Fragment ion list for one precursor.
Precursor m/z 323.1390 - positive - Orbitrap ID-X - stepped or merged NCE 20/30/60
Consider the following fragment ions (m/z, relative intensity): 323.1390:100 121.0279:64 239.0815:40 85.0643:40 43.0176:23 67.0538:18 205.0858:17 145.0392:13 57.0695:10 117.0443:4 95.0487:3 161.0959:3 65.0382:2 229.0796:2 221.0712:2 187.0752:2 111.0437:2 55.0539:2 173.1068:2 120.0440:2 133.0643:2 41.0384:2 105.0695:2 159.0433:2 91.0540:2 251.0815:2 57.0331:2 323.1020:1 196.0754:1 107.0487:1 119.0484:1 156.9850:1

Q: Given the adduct [M+H]+, what is the neutral mass? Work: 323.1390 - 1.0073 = 322.1317 Da.
Formula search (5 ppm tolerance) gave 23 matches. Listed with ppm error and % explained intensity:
C19H18N2O3 -0.1 ppm, 98%
C10H20FN6O3P -0.4 ppm, 93%
C9H16F2N8O3 +1.2 ppm, 93%
C13H19N6O2P +3.1 ppm, 92%
Formula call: C19H18N2O3 | -0.1 ppm | RDBE 12
Main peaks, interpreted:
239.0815 C14H11N2O2+, loss of C5H8O
121.0279 C7H5O2+, loss of C12H14N2O
85.0643 C5H9O+, loss of C14H10N2O2
67.0538 C5H7+, loss of C14H12N2O3
43.0176 C2H3O+, loss of C17H16N2O2
This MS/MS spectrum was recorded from N#Cc1ccccc1NC(=O)c1ccc(OCC2CCCO2)cc1, which has the formula C19H18N2O3.
The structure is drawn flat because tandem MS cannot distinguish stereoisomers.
